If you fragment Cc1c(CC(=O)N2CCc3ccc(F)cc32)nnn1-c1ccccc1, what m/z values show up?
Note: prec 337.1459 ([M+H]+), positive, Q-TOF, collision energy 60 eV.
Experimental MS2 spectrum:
77.0396:0.18 103.0552:0.11 109.0458:0.25(C7H6F+) 115.0549:0.16 126.0352:0.22 127.0557:0.08 128.0516:0.19 136.0569:0.13(C8H7FN+) 143.0738:0.38 144.0816:0.55 146.0408:1.00(C9H5FN+) 154.0411:0.10
CCS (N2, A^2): 182.7
